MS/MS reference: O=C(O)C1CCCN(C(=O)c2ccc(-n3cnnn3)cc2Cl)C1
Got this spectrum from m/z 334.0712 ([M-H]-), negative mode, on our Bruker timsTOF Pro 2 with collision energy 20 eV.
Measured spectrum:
115.030 158
128.071 102 C6H10NO2-
151.006 263
179.013 178 C7H4ClN4-
262.075 442
290.080 120 C13H13ClN5O-
306.064 999
334.071 770 C14H13ClN5O3-
